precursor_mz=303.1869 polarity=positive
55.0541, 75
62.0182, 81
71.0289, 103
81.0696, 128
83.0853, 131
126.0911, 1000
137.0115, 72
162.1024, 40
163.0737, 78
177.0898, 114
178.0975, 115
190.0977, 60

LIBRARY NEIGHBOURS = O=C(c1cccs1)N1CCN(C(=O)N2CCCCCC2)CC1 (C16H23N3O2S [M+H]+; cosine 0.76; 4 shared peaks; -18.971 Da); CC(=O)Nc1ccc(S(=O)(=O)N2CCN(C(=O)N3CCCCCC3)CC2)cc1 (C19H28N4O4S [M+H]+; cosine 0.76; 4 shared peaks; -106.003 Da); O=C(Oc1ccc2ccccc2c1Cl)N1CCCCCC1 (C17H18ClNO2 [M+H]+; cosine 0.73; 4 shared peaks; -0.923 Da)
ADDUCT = [M+H]+
FORMULA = C15H24F2N2O2
SMILES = CC(C)NC(=O)C1CCCC(NC(=O)C2C(C)C2(F)F)C1
INSTRUMENT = Orbitrap ID-X
COLLISION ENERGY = NCE 60%
